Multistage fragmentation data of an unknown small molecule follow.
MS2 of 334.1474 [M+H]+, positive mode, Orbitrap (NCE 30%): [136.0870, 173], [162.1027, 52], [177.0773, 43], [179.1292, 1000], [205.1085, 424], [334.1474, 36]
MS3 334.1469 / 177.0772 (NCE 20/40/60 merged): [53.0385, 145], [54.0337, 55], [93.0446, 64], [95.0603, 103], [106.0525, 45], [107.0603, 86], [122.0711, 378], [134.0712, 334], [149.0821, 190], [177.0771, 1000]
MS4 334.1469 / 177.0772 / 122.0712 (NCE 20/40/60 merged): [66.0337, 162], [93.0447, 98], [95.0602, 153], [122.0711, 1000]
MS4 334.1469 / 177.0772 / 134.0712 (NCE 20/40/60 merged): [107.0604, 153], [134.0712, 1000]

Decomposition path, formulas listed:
C16H18F2N5O+, minus C8H9F2N gives C8H9N4O+, minus C2HNO gives C6H8N3+
C16H18F2N5O+, minus C8H9F2N gives C8H9N4O+, minus CHNO gives C7H8N3+
formula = C16H17F2N5O
smiles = c1(C)ccc(N2CCN(C(=O)Nc3cc(F)cc(F)c3)CC2)nn1
name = N-(3,5-difluorophenyl)-4-(6-methylpyridazin-3-yl)piperazine-1-carboxamide
